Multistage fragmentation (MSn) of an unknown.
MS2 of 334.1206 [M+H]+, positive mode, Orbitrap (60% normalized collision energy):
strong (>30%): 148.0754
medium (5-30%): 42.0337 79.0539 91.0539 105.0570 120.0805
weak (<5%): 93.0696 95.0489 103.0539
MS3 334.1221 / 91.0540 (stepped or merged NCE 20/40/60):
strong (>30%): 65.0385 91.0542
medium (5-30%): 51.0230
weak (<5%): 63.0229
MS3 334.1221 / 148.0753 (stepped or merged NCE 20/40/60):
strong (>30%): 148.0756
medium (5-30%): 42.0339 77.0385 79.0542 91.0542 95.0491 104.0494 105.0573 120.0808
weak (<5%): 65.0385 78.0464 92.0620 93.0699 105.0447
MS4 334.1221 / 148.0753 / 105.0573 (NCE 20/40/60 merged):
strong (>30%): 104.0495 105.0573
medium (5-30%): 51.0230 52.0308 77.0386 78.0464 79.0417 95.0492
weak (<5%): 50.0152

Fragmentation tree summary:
C16H20N3O3S+, minus C9H13N3O3S gives C7H7+
C16H20N3O3S+, minus C7H10N2O2S gives C9H10NO+, minus C2H3O gives C7H7N+
Chemical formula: C16H19N3O3S
Output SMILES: CCOC(=O)c1sc(NC(=O)c2ccc(N(C)C)cc2)nc1C
